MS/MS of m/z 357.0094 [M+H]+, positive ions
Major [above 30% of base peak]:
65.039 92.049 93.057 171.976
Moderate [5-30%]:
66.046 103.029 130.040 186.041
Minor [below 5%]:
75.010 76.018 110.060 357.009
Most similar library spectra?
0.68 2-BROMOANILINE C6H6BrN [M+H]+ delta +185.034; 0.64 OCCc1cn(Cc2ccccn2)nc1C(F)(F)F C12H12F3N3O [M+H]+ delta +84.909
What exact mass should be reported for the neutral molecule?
356.0021
Which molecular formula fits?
C14H9BrN6O
Identify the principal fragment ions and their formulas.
171.976 C6H7BrN+, 93.057 C6H7N+, 92.049 C6H6N+
State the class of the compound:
Benzenoids > Benzene and substituted derivatives > N-phenylureas
Substructure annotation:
nitrile, urea, benzene ring, aryl bromide
Can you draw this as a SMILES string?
c1(NC(=O)Nc2ccc(C#N)c3n[nH]nc23)ccccc1Br
Which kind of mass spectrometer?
Orbitrap ID-X, MSn scans merged into one pseudo-MS2
Collision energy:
stepped or merged NCE 20/30/40/60
